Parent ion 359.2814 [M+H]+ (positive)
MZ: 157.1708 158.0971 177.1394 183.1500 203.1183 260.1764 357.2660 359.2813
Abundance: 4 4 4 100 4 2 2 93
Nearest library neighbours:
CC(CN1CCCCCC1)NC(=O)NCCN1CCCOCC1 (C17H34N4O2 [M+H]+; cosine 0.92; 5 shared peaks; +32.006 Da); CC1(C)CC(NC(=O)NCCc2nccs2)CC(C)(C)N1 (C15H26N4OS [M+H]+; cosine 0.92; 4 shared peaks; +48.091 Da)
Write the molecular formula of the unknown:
C21H34N4O
What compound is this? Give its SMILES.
CC1CCN(CCCNC(=O)NCC2CCN(c3ccccc3)C2)CC1
Instrument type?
Bruker timsTOF Pro 2
Which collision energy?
20 eV
CCS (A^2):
186.4
